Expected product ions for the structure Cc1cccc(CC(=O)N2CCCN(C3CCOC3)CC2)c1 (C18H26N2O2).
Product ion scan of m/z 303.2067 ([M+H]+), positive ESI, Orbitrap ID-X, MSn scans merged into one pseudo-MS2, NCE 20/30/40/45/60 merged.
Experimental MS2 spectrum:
303.2067 (1.00); 260.1645 (0.05); 190.1226 (0.54); 171.1492 (0.83);
143.1178 (0.08); 115.0541 (0.04); 114.0912 (0.12); 105.0698 (0.59);
103.0541 (0.07); 101.1072 (0.05); 100.0755 (0.04); 99.0915 (0.05);
95.0491 (0.10); 86.0962 (0.09); 79.0541 (0.13); 77.0385 (0.17);
72.0806 (0.06); 58.0650 (0.19); 51.0230 (0.15); 41.0386 (0.04)
